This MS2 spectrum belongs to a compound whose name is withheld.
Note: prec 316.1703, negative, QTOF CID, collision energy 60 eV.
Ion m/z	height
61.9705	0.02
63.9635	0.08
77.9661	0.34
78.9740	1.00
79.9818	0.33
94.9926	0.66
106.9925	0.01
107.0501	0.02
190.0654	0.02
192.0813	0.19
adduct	[M-H]-
formula	C14H27N3O3S
groups	amide, sulfonamide, piperidine
smiles	CC1(C)C(C(=O)N2CCCC(CNS(N)(=O)=O)C2)C1(C)C
